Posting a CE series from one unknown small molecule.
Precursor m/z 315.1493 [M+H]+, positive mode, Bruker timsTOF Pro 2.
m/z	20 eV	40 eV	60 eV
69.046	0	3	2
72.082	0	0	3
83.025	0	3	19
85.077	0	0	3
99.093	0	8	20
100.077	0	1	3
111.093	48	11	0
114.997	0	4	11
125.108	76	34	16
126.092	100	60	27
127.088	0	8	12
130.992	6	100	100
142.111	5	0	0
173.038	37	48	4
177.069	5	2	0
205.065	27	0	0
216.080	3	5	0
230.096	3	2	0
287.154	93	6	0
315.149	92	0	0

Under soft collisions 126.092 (C7H12NO+) leads; under hard collisions 130.992 (C3H3N2O2S+) leads.
- Label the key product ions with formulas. 287.154 C12H23N4O2S+, 205.065 C7H13N2O3S+, 173.038 C6H9N2O2S+, 130.992 C3H3N2O2S+, 127.088 C6H11N2O+, 126.092 C7H12NO+, 125.108 C7H13N2+, 114.997 C3H3N2OS+
- Elemental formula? C13H22N4O3S
- Tentative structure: CC(C)n1cc(S(=O)(=O)N2CCN(C)C(=O)C2(C)C)cn1
